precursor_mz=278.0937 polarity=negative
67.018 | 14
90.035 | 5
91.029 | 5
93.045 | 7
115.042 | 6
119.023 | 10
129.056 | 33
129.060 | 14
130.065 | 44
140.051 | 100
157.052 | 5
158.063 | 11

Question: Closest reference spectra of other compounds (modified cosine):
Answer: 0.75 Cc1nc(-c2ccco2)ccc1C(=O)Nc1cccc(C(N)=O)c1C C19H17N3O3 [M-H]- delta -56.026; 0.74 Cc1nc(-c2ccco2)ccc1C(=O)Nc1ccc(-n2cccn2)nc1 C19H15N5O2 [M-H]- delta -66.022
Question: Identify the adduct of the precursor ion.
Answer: [M-H]-
Question: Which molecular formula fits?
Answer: C16H13N3O2
Question: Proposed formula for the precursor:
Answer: C16H12N3O2-
Question: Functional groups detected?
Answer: amide; pyridine; furan
Question: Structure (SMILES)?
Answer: Cc1nc(-c2ccco2)ccc1C(=O)Nc1cccnc1
Question: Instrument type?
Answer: Bruker timsTOF Pro 2
Question: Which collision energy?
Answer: 60 eV
Question: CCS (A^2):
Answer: 167.6
